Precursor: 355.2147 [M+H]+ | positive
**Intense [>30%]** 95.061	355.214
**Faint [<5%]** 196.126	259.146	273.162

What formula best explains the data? C17H27FN4O3
Fragment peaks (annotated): 273.162 C13H22FN2O3+
Best-matching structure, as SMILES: N(C)(CC1CC(F)CN1Cc1cnn(C)c1)C(=O)C1(OC)CCOC1
Instrument: Bruker timsTOF Pro 2
Energy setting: stepped 20/40/60 eV
Collision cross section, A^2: 178.6
